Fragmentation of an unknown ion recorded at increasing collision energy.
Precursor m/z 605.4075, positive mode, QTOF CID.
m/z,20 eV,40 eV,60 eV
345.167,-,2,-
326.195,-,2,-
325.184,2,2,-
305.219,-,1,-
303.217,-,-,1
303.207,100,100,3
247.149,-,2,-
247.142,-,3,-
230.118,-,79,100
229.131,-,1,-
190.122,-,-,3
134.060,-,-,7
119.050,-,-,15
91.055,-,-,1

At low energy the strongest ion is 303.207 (C18H27N2O2+), but at high energy 230.118 (C14H16NO2+) outgrows it.
1. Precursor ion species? [2M+H]+
2. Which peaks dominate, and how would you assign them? 303.207 C18H27N2O2+, 230.118 C14H16NO2+, 119.050 C8H7O+
3. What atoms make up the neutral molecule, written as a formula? C18H26N2O2
4. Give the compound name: N-(butan-2-yl)-3-[(cyclopentylformamido)methyl]benzamide
5. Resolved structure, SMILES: CCC(C)NC(=O)c1cccc(CNC(=O)C2CCCC2)c1
